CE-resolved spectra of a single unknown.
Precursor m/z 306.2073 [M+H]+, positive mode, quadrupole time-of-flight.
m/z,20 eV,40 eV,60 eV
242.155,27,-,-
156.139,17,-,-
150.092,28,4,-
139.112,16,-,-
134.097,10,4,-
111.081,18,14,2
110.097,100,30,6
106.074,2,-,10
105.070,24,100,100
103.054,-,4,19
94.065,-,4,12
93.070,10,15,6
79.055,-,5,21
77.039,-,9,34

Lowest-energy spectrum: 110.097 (C7H12N+) on top. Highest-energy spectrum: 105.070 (C8H9+) on top.
- Top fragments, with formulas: 242.155 C16H20NO+; 156.139 C9H18NO+; 150.092 C9H12NO+; 139.112 C9H15O+; 111.081 C7H11O+; 110.097 C7H12N+; 105.070 C8H9+; 103.054 C8H7+
- So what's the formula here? C18H27NO3
- Canonical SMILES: CCOC1CC(O)(CNC(=O)C(C)c2ccccc2)C1(C)C
